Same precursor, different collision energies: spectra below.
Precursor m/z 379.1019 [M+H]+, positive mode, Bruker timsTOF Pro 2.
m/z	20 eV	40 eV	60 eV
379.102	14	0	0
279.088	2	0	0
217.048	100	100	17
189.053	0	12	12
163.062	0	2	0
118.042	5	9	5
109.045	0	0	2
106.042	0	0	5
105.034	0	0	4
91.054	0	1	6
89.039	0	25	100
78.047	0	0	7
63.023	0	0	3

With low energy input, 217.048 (C10H8F3O2+) is the prominent product ion; with high energy input, 89.039 (C7H5+) is.
Q: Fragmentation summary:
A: 217.048 C10H8F3O2+; 189.053 C9H8F3O+; 89.039 C7H5+
Q: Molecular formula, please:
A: C17H13F3N4O3
Q: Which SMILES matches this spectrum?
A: O=C(Oc1ccc(-n2cnnn2)cc1)c1ccc(COCC(F)(F)F)cc1
